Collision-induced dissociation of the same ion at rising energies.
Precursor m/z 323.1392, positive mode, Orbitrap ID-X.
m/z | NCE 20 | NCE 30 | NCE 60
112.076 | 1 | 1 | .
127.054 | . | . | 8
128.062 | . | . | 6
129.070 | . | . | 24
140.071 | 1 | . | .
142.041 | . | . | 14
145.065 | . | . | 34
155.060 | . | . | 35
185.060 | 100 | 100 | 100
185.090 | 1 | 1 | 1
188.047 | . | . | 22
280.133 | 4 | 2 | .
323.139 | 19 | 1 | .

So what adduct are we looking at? [M+H]+. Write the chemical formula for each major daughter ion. 185.060 C12H9O2+, 145.065 C10H9O+, 142.041 C10H6O+, 129.070 C10H9+. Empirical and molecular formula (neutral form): C19H18N2O3. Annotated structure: COc1cc2ccccc2cc1C(=O)Nc1onc2c1CCCC2.
